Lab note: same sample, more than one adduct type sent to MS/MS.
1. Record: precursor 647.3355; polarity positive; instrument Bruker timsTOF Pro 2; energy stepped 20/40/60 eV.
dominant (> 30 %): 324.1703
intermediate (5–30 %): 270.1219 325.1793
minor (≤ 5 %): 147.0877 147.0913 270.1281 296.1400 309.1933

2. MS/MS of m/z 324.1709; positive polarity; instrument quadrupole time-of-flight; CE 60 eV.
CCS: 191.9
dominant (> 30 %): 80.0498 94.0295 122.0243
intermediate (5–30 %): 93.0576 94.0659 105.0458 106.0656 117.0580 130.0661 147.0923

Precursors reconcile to 323.1641 from 647.3355 as [2M+H]+; 323.1636 from 324.1709 as [M+H]+.
MolecularFormula:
C19H21N3O2
Fragment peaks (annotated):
from the [2M+H]+ precursor, 324.1703 C19H22N3O2+, 270.1219 C15H16N3O2+
Identify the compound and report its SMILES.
C1CCC1Oc1cc(C(=O)N2CCCC2c2ccncc2)ccn1
